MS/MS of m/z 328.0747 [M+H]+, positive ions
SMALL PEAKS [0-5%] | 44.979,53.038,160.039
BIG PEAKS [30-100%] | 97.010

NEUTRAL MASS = 327.0678
FORMULA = C16H13N3O3S
PRECURSOR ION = C16H14N3O3S+
FRAGMENTS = 97.010 C5H5S+
GROUPS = amide, benzene ring, thiophene, pyrazole
SMILES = O=C(NCc1ccsc1)c1cc(-c2ccc3c(c2)OCO3)n[nH]1
INSTRUMENT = Orbitrap ID-X
COLLISION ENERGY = 60% (normalized)
